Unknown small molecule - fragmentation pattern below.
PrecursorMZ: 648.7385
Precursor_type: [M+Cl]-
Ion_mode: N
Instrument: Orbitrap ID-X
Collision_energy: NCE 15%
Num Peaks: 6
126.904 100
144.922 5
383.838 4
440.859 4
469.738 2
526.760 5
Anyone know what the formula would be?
C11H9I3N2O4
Identified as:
iotalamic acid
Which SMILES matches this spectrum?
CNC(=O)c1c(I)c(NC(C)=O)c(I)c(C(=O)O)c1I
